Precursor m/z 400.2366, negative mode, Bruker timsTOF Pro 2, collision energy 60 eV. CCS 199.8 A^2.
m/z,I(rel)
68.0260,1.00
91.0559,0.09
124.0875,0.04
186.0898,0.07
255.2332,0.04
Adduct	[M+HCOO]-
Candidate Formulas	C19H34ClN3O (-1.8 ppm), C14H31F2N5O3 (-3.1 ppm), C20H29N5O (+3.3 ppm), C15H35FN3O3P (-4.5 ppm), C12H33N7O3S (+5.2 ppm); 17 CHNOPSFCl formulas within 10 ppm
Formula	C20H29N5O
Precursor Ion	C21H30N5O3-
Fragments	124.0875 C6H10N3-, 91.0559 C7H7-, 68.0260 C2H2N3-
Name	N-[2,2-dimethyl-1-(3-methylphenyl)propyl]-3-(1H-1,2,4-triazol-1-yl)piperidine-1-carboxamide
Smiles	Cc1cccc(C(NC(=O)N2CCCC(n3cncn3)C2)C(C)(C)C)c1
